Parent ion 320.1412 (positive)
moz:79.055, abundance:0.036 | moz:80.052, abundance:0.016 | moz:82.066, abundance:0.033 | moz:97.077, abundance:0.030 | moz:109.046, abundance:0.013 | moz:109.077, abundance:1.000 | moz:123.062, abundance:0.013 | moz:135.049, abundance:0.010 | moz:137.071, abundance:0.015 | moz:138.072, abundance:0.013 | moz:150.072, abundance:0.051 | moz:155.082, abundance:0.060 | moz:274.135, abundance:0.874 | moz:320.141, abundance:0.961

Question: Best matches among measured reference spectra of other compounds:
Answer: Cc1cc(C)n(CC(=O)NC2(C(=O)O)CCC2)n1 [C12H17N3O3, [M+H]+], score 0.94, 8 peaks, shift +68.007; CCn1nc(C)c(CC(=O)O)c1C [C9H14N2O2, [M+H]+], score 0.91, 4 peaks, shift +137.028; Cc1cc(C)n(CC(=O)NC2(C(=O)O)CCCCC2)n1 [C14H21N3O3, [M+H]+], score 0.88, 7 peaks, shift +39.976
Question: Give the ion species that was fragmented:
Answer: [M+H]+
Question: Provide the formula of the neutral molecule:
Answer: C16H18FN3O3
Question: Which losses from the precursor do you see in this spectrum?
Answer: CH2O2 (formic acid (or H2O + CO)) to 274.135
Question: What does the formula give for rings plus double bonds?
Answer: 9
Question: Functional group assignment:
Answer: carboxylic acid; amide; benzene ring; pyrazole; aryl fluoride
Question: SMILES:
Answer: O=C(O)C(Cc1ccc(F)cc1)NC(=O)Cn1nc(C)cc1C
Question: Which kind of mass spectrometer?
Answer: Bruker timsTOF Pro 2
Question: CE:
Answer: stepped 20/40/60 eV
Question: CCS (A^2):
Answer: 172.1
